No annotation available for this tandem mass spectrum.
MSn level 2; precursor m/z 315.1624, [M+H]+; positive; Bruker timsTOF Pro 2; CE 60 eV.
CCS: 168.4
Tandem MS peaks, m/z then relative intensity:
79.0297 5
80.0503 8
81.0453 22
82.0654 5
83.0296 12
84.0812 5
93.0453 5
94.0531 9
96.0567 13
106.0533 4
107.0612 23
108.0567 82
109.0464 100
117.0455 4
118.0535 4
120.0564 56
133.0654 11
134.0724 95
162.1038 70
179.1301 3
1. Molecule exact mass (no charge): 314.1543
2. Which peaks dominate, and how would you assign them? 109.0464 C7H6F+; 82.0654 C5H8N+; 81.0453 C4H5N2+
3. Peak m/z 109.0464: C7H6F+
4. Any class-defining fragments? 109.0464 = fluorobenzyl, 84.0812 = tetrahydropyridinium (piperidine type)
5. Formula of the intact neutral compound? C17H19FN4O
6. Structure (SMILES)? c1(N2CCCC(NC(=O)Cc3cccc(F)c3)C2)cccnn1
